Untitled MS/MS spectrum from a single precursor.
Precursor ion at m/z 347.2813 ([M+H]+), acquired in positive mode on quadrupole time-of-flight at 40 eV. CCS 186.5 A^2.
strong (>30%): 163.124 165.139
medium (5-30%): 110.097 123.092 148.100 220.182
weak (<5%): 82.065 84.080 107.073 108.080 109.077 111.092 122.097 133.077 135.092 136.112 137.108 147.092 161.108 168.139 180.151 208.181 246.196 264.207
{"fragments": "220.182 C13H22N3+, 165.139 C10H17N2+, 163.124 C10H15N2+", "formula": "C20H34N4O", "rdbe": "6", "groups": "amide; tertiary amine; piperidine; pyrrolidine; pyrazole", "smiles": "Cc1nn(C)c(C)c1C1CCCN1C1CCN(C(=O)C(C)(C)C)CC1"}
